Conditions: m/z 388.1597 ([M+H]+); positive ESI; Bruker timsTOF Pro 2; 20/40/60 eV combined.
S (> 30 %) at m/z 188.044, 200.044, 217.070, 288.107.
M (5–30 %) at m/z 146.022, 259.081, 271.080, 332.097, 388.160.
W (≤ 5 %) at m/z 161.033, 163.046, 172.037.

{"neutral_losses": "C5H8O2 (a Boc group, as isobutene + CO2) to 288.107", "formula": "C16H20F3N5O3", "groups": "amide; carbamate; pyridine; trifluoromethyl", "smiles": "C(C)(C)(C)OC(=O)NCCC(=O)NCc1nnc2ccc(C(F)(F)F)cn12", "name": "tert-butyl N-[2-({[6-(trifluoromethyl)-[1,2,4]triazolo[4,3-a]pyridin-3-yl]methyl}carbamoyl)ethyl]carbamate"}
